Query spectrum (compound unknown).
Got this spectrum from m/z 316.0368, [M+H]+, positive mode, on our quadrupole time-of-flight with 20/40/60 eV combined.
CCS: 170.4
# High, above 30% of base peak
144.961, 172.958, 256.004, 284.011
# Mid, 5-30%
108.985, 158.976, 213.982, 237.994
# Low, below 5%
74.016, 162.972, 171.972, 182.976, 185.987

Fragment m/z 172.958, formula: C7H3Cl2O+. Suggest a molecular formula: C11H11Cl2N5O2. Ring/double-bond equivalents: 8. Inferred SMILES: COCC(NC(=O)c1cc(Cl)cc(Cl)c1)c1nnn[nH]1.
